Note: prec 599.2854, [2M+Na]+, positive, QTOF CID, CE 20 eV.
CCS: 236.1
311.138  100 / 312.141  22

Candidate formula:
C16H20N2O3
